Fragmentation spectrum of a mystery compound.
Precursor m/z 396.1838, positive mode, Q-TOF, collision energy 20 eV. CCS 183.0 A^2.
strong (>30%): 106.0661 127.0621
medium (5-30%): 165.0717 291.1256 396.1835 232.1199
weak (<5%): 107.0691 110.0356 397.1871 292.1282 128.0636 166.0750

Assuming [M+H]+, subtracting the adduct gives 396.1838 - 1.0073 = 395.1765 Da for the neutral.
Mass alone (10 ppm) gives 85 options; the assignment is C21H22FN5O2, error +1.9 ppm, RDBE 13.
Annotated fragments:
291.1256 C14H16FN4O2+, loss of C7H7N
165.0717 C10H10FO+, loss of C11H13N5O
Which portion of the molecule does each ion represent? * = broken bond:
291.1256 *n1ccc(NC(=O)NC2CCCOc3c(F)cccc32)n1
165.0717 *C1CCCOc2c(F)cccc21
What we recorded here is 1-(9-fluoro-2,3,4,5-tetrahydro-1-benzoxepin-5-yl)-3-{1-[2-(pyridin-4-yl)ethyl]-1H-pyrazol-3-yl}urea, with formula C21H22FN5O2 and SMILES O=C(Nc1ccn(CCc2ccncc2)n1)NC1CCCOc2c(F)cccc21.
